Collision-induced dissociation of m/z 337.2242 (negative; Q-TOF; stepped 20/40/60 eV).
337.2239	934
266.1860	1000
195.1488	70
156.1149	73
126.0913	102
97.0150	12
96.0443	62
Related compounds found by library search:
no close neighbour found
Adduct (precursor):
[M-H]-
Formulas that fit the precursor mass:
C17H30N4O3 (-0.9 ppm), C12H31ClN8O (+1.6 ppm), C18H28F2N4 (+9.7 ppm); 18 CHNOPSFCl formulas within 10 ppm
What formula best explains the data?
C17H30N4O3
Identify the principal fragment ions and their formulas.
266.1860 C14H24N3O2-, 195.1488 C11H19N2O-, 156.1149 C7H14N3O-, 126.0913 C7H12NO-, 96.0443 C5H6NO-
Structure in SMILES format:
CCNC(=O)NC(=O)C(C)N1CCN(C(=O)C2CCCCC2)CC1
